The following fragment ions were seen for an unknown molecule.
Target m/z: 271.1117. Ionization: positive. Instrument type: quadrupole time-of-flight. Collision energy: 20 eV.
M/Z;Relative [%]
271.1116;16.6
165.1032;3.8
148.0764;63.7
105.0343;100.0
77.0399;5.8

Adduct [M+H]+ -> M = 271.1117 - 1.0073 = 270.1044 Da
formula_candidates=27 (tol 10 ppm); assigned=C12H18N2O3S; error=+2.3 ppm; rdbe=5
Given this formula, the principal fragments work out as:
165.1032 C9H13N2O+, loss of C3H6O2S
148.0764 C9H10NO+, loss of C3H9NO2S
105.0343 C7H5O+, loss of C5H14N2O2S; benzoyl
77.0399 C6H5+, loss of C6H14N2O3S; phenyl
Substructures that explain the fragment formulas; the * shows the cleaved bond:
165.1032 *NCCNC(=O)c1ccccc1
148.0764 *CCNC(=O)c1ccccc1
105.0343 *C(=O)c1ccccc1
77.0399 *c1ccccc1
Assigned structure CC(C)S(=O)(=O)NCCNC(=O)c1ccccc1; molecular formula C12H18N2O3S.
